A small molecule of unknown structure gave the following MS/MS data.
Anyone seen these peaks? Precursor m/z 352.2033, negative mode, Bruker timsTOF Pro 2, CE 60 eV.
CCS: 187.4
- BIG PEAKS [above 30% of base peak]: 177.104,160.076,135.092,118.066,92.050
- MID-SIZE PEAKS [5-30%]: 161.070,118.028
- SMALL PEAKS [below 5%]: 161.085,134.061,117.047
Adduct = [M-H]-
Formula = C21H27N3O2
Groups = amide, urea, benzene ring
Smiles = CC(=O)Nc1cccc(C(C)NC(=O)NC(C)c2cc(C)ccc2C)c1
